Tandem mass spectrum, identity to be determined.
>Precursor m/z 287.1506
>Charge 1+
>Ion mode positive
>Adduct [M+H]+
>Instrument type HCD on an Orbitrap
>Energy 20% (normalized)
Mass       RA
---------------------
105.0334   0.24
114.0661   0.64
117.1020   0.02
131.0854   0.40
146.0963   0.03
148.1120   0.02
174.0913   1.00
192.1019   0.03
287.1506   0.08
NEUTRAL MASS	286.1430
PRECURSOR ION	C15H19N4O2+
FRAGMENTS	174.0913 C11H12NO+; 146.0963 C10H12N+; 131.0854 C10H11+; 114.0661 C4H8N3O+
FORMULA	C15H18N4O2
RDBE	9
GROUPS	urea, benzene ring, pyrrolidine
SMILES	Cc1nc(CNC(=O)N2CCCC2c2ccccc2)no1
